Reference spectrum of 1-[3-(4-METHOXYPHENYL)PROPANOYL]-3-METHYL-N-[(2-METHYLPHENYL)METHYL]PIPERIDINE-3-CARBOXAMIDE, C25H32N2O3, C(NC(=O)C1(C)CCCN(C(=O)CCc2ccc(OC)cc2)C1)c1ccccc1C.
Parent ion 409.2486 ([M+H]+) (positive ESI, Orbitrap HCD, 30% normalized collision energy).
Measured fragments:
98.096 1.00; 105.069 0.78; 247.180 0.62; 409.249 0.37; 260.164 0.31; 143.118 0.19; 364.227 0.12; 299.176 0.08
